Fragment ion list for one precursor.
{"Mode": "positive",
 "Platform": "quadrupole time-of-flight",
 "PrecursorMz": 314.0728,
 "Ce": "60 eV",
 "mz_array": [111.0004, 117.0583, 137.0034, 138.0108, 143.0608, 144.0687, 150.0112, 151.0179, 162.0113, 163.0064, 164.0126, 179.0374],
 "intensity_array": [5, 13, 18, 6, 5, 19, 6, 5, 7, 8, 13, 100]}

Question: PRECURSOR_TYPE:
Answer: [M+H]+
Question: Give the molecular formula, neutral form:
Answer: C13H16ClN3O2S
Question: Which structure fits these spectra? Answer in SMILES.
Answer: CCS(=O)(=O)N1CCN(c2ccc(Cl)cc2C#N)CC1
